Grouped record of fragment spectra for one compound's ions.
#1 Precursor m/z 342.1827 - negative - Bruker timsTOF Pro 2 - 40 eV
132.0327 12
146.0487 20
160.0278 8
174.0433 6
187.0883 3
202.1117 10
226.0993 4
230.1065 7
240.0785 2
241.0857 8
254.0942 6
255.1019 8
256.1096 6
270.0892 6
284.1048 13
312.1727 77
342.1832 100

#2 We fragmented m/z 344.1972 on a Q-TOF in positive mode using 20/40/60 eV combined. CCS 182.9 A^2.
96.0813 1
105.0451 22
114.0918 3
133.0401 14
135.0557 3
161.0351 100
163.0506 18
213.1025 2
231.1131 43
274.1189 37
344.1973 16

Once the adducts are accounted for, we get 343.1900 from 342.1827 as [M-H]-, 343.1899 from 344.1972 as [M+H]+.
formula: C19H25N3O3
fragments: from the [M+H]+ precursor, 274.1189 C14H16N3O3+; 231.1131 C13H15N2O2+; 163.0506 C8H7N2O2+; 161.0351 C8H5N2O2+; 105.0451 C6H5N2+
smiles: O=C(c1cccc2[nH]c(=O)n(CC(C)(C)C)c12)N1CCC2(COC2)C1
